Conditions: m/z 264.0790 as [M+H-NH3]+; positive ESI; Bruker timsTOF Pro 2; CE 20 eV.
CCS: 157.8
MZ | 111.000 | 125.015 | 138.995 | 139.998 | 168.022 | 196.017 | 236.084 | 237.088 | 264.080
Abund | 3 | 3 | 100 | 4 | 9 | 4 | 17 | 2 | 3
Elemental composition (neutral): C14H17ClN2O2
Rings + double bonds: 7
Substructure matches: amide; benzene ring; aryl chloride
Give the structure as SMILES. NC(=O)CN(C(=O)c1cccc(Cl)c1)C1CCCC1
